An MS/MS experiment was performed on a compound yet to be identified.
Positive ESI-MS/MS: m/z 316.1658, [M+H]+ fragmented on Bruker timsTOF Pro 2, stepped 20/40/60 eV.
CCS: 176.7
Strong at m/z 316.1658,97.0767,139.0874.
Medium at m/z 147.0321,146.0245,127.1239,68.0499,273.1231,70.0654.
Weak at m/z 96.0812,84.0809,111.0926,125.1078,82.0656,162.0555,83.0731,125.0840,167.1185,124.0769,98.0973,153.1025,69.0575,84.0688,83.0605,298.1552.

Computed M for [M+H]+: 316.1658 - 1.0073 = 315.1585
The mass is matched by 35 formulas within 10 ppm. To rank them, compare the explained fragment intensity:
C17H21N3O3 +0.7 ppm, 100%
C10H21N9OS -1.4 ppm, 100%
C12H22ClN7O +3.5 ppm, 100%
C11H22N7O2P +4.0 ppm, 91%
Candidate C17H21N3O3 preferred (+0.7 ppm, RDBE 9); candidates such as C10H21N9OS achieve the same coverage only with more heteroatom kinds.
Interpretation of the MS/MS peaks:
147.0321 C8H5NO2+, loss of C9H17N2O
146.0245 C8H4NO2+, loss of C9H18N2O
139.0874 C7H11N2O+, loss of C10H11NO2
127.1239 C7H15N2+, loss of C10H7NO3
97.0767 C5H9N2+, loss of C12H13NO3
Substructure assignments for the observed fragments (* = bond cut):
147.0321 *Oc1ccc(C#N)cc1OC
146.0245 *Oc1ccc(C#N)cc1OC
127.1239 *N1CCN(C2CC2)CC1
We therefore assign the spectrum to C(Oc1ccc(C#N)cc1OC)C(=O)N1CCN(C2CC2)CC1, a compound of formula C17H21N3O3.
